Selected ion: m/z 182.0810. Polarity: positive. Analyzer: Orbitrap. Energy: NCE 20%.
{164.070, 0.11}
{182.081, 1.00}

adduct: [M+H]+
neutral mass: 181.0739
formula: C9H11NO3
neutral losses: H2O (water) to 164.070
rdbe: 5
groups: carboxylic acid; pyridine
smiles: CC(C)c1ccc(C(=O)O)c(=O)[nH]1
